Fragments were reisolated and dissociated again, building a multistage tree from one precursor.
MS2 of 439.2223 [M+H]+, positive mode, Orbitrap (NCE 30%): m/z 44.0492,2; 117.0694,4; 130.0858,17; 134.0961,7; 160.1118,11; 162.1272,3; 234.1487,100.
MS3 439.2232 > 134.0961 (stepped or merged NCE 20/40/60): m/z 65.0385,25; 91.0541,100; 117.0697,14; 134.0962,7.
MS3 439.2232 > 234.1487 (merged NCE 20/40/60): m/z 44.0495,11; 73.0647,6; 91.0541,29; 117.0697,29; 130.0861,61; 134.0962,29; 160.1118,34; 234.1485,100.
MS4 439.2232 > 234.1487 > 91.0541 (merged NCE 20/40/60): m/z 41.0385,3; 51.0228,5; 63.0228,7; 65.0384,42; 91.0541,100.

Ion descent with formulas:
C25H31N2O5+ -(C16H19NO5)-> C9H12N+
C25H31N2O5+ -(C11H11NO3)-> C14H20NO2+ -(C7H13NO2)-> C7H7+
{"formula": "C25H30N2O5", "smiles": "c1ccc(CCC(NC(C)C(=O)N2Cc3ccccc3CC2C(=O)O)C(=O)OCC)cc1", "name": "quinapril"}
